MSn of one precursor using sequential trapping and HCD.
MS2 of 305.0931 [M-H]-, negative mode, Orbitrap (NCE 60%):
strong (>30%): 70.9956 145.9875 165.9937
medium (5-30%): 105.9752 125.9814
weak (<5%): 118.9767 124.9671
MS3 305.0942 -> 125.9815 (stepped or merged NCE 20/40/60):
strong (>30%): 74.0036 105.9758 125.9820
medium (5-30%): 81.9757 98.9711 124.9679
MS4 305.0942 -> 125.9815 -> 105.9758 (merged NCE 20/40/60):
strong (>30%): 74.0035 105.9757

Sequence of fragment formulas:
C13H16F3N2OS- -(C8H15F2NO)-> C5HFNS- -(FH)-> C5NS-
Q: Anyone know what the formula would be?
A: C13H17F3N2OS
Q: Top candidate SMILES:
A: CCC1(CNC(=O)Cc2nc(C(F)(F)F)cs2)CCC1
